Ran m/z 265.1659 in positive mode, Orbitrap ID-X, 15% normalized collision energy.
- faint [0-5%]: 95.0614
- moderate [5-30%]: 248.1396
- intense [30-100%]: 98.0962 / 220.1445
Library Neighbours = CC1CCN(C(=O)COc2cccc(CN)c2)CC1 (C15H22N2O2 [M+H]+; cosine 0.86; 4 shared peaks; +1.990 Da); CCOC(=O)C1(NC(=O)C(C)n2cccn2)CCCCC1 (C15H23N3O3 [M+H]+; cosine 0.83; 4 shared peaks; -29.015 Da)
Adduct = [M+H]+
Neutral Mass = 264.1586
Candidate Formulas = C13H20N4O2 (0.0 ppm), C13H28OS2 (+1.8 ppm), C8H21ClN8 (+3.2 ppm), C10H21FN4O3 (-4.3 ppm)
Formula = C13H20N4O2
Smiles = Cn1cc(CC(=O)NC2(C(N)=O)CCCCC2)cn1
